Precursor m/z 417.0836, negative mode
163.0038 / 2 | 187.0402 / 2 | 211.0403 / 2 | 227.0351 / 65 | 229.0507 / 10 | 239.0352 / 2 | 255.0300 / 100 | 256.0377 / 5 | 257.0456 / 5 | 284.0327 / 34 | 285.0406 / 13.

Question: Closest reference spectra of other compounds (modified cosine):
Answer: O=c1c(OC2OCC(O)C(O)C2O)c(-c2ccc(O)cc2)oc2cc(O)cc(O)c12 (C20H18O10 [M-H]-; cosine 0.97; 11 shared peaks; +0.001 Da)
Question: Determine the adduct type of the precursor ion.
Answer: [M-H]-
Question: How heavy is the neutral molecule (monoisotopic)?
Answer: 418.0900
Question: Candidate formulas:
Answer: C11H24Cl2F3N4O3P (-1.5 ppm), C13H16ClFN8O5 (-1.8 ppm), C20H18O10 (+2.1 ppm), C14H22ClF6O3P (+2.3 ppm), C14H19N4O9P (+4.6 ppm); 125 CHNOPSFCl formulas within 5 ppm
Question: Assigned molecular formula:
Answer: C20H18O10
Question: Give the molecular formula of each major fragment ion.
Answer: 285.0406 C15H9O6-, 284.0327 C15H8O6-, 257.0456 C14H9O5-, 256.0377 C14H8O5-, 255.0300 C14H7O5-
Question: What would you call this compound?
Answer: Juglanin
Question: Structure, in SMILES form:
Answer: O=c1c(OC2OC(CO)C(O)C2O)c(-c2ccc(O)cc2)oc2cc(O)cc(O)c12
Question: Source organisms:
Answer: Rosa gallica, Polygonum aviculare, Phlebodium decumanum, Rosa rugosa and others
Question: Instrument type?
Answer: Orbitrap ID-X
Question: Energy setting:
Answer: 60% (normalized)
